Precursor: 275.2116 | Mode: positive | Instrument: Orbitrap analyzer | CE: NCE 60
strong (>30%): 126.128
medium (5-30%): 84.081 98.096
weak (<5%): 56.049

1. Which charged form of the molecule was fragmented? [M+H]+
2. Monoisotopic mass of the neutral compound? 274.2045
3. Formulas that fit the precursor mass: C17H26N2O (-0.7 ppm), C14H27FN2O2 (-4.9 ppm), C10H23FN8 (+4.9 ppm)
4. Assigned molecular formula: C17H26N2O
5. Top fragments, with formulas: 126.128 C8H16N+, 98.096 C6H12N+, 84.081 C5H10N+, 56.049 C3H6N+
6. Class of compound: Amino acids, peptides, and analogues
7. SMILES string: C1CCN(CCC)C(C(=O)Nc2c(C)cccc2C)C1
8. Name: Ropivacaine
